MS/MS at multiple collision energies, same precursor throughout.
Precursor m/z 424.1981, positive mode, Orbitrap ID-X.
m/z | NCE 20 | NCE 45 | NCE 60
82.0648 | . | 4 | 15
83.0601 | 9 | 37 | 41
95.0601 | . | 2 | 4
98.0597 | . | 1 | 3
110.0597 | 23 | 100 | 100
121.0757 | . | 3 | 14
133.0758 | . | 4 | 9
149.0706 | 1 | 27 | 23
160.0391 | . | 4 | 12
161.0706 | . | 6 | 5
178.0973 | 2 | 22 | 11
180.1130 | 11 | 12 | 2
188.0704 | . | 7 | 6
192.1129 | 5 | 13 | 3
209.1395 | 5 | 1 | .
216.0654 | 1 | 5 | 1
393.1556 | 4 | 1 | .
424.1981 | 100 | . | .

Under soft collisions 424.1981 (C22H26N5O4+) leads; under hard collisions 110.0597 (C6H8NO+) leads.
{"adduct": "[M+H]+", "fragments": "192.1129 C10H14N3O+; 180.1130 C9H14N3O+; 178.0973 C9H12N3O+; 160.0391 C9H6NO2+; 149.0706 C8H9N2O+; 121.0757 C7H9N2+; 110.0597 C6H8NO+; 83.0601 C4H7N2+", "formula": "C22H25N5O4", "smiles": "CN1C(=O)CC(CNC(=O)CCCN2C(=O)c3ccccc3C2=O)C1c1nccn1C"}
